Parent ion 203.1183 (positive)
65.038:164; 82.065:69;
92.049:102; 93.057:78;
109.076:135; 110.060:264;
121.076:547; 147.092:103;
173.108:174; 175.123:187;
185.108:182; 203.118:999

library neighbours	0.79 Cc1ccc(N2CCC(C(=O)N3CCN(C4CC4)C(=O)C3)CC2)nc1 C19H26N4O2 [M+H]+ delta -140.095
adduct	[M+H-H2O]+
neutral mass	220.1212
formula	C12H16N2O2
fragments	185.108 C12H13N2+, 175.123 C11H15N2+, 173.108 C11H13N2+, 147.092 C9H11N2+, 121.076 C7H9N2+, 110.060 C6H8NO+, 109.076 C6H9N2+, 65.038 C5H5+
neutral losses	H2O (water) to 185.108; CO (carbon monoxide) to 175.123; CH2O (formaldehyde) to 173.108
smiles	Cc1ccc(N2CCC(C(=O)O)CC2)nc1
instrument	Orbitrap ID-X
collision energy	merged NCE 20/30/60
